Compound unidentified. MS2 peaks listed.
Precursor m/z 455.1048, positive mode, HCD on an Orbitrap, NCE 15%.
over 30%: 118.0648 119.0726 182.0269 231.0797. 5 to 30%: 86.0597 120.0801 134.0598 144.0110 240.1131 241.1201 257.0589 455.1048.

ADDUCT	[M+H]+
FORMULA	C18H22N4O6S2
GROUPS	amide; aniline nitrogen; sulfonamide; benzene ring; morpholine
SMILES	Cn1cc(S(=O)(=O)N2CCOCC2)cc1C(=O)NS(=O)(=O)N1CCc2ccccc21
